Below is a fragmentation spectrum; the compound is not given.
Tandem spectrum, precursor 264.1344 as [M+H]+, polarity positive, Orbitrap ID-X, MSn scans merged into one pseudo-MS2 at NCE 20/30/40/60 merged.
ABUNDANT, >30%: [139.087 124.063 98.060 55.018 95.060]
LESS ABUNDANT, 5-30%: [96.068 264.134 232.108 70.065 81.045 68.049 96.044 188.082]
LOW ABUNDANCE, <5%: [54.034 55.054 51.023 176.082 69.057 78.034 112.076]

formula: C13H17N3O3
smiles: COc1ncc(C)cc1NC(=O)C1CCCC(=O)N1
